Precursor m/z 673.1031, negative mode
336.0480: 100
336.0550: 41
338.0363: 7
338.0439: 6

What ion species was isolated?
[2M-H]-
What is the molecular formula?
C14H15N3O3S2
Top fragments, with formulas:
336.0480 C14H14N3O3S2-
Which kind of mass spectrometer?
Bruker timsTOF Pro 2
CE:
20 eV
Collision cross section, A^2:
291.5
